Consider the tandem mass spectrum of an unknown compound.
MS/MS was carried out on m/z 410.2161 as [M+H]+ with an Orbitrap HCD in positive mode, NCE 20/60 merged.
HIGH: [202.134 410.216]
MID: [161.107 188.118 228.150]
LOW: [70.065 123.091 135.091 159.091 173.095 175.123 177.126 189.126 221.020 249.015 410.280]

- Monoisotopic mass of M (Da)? 409.2089
- Give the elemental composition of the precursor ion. C20H27F3N5O+
- Which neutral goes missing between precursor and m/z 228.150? C6H9F3N2O
- Formula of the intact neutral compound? C20H26F3N5O
- How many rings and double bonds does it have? 9
- Molecular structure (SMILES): c1(N2CCN(C3CCN(CC(F)(F)F)C3=O)CC2)nc(C2CC2)nc2c1CCC2
